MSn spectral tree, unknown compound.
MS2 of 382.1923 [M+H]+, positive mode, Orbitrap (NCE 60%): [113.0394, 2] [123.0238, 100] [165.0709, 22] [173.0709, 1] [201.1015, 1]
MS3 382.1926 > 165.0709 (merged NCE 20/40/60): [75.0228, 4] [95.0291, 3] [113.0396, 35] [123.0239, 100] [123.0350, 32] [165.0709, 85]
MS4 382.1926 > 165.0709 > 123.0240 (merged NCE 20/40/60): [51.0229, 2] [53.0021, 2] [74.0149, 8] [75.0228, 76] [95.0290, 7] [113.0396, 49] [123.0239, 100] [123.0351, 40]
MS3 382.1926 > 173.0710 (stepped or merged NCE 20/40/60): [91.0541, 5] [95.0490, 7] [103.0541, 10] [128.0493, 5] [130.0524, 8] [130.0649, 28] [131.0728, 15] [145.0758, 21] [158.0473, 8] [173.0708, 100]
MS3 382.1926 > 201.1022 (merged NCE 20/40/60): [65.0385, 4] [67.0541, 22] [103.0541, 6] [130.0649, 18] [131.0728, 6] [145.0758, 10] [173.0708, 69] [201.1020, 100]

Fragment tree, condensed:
C22H25FN3O2+ -(C12H15N3O)-> C10H10FO+ -(C3H6)-> C7H4FO+
C22H25FN3O2+ -(C12H16FNO)-> C10H9N2O+
C22H25FN3O2+ -(C10H12FNO)-> C12H13N2O+
Which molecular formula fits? C22H24FN3O2. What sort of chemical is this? Organooxygen compounds / Carbonyl compounds. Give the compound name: Benperidol. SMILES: O=C(CCCN1CCC(n2c(=O)[nH]c3ccccc32)CC1)c1ccc(F)cc1.
